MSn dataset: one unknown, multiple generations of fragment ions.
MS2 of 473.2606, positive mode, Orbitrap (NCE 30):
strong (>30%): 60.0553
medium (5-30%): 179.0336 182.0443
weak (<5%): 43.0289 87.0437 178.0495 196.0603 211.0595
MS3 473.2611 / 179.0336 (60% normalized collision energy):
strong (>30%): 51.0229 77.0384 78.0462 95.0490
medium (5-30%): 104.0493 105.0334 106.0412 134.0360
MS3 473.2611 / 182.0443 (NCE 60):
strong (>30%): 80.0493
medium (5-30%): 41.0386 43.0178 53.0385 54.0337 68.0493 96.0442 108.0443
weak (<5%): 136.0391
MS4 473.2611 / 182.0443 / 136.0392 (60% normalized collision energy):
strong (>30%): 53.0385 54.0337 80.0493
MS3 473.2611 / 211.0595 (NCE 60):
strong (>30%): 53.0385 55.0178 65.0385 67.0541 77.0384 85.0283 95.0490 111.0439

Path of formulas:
C21H37N4O8+, minus C13H29N3O4 gives C8H8NO4+, minus CH2O2 gives C7H6NO2+
C21H37N4O8+, minus C11H26N4O3 gives C10H11O5+
Adduct:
[M+H]+
Which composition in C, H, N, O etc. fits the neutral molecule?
C21H36N4O8
What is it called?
Laninamivir octanoate
Give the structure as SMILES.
CCCCCCCC(=O)OCC(O)C(OC)C1OC(C(=O)O)=CC(N=C(N)N)C1NC(C)=O
